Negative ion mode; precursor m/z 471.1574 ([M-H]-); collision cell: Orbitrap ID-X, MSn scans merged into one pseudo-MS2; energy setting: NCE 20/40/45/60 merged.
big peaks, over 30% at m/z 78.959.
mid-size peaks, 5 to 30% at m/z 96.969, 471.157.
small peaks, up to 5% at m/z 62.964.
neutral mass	472.1662
formula	C22H30FO8P
class	Steroids and steroid derivatives / Pregnane steroids
smiles	CC1CC2C3CCC4=CC(=O)C=CC4(C)C3(F)C(O)CC2(C)C1(O)C(=O)COP(=O)(O)O
